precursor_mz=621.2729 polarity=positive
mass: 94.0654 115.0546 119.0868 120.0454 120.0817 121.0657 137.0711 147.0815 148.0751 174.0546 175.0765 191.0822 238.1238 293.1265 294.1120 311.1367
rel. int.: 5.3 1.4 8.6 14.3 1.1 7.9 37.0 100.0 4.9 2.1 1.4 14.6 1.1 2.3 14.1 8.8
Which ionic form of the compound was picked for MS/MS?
[2M+H]+
Calc. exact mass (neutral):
310.1317
Formula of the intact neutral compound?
C18H18N2O3
Major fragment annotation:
294.1120 C18H16NO3+; 191.0822 C10H11N2O2+; 147.0815 C10H11O+; 137.0711 C7H9N2O+; 121.0657 C8H9O+; 120.0454 C7H6NO+; 119.0868 C9H11+; 94.0654 C6H8N+
Candidate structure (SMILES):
Cc1ccc2c(c1)CCC(C(=O)Nc1ccc(C(N)=O)cc1)O2
MS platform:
Bruker timsTOF Pro 2
CE:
60 eV
Collision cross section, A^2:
245.0
